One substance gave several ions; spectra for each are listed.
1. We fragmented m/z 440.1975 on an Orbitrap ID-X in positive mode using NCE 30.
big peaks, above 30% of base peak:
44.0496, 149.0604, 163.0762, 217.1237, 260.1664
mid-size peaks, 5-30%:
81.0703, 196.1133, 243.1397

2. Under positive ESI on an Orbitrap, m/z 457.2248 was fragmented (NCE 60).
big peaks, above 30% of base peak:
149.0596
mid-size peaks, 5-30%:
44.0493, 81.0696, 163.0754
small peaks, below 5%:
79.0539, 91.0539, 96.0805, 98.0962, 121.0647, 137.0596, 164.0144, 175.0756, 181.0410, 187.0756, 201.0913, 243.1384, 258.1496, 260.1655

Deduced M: 439.1902 from 440.1975 as [M+H]+; 439.1910 from 457.2248 as [M+NH4]+.
What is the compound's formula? C24H26FN3O4. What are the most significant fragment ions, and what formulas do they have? from the [M+NH4]+ precursor, 164.0144 C8H3FNO2+, 163.0754 C10H11O2+, 149.0596 C9H9O2+, 81.0696 C6H9+, 44.0493 C2H6N+. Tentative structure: CC1c2cc3c(cc2C2(CCCC2)CN1C(=O)Nc1ccc(F)c(C(N)=O)c1)OCCO3.
